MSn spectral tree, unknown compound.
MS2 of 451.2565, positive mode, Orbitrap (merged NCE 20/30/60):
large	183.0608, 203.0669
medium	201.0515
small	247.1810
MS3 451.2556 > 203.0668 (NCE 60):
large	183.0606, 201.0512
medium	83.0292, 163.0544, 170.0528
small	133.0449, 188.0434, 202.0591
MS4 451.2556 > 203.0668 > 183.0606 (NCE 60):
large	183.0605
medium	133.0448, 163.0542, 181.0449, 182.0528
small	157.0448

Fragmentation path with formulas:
C28H33F2N2O+ -(C15H24N2O)-> C13H9F2+ -(FH)-> C13H8F+
1. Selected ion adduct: [M+H]+
2. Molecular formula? C28H32F2N2O
3. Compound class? Diphenylmethanes
4. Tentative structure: Fc1ccc(C(OCCN2CCN(CCCc3ccccc3)CC2)c2ccc(F)cc2)cc1
5. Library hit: Vanoxerine
